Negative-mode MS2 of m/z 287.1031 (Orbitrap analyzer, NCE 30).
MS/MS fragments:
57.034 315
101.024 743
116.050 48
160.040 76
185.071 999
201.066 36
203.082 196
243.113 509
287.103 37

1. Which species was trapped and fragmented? [M-H]-
2. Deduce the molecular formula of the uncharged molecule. C15H16N2O4
3. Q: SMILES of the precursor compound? O=C(O)CC1COCCN1C(=O)c1cccc2cc[nH]c12
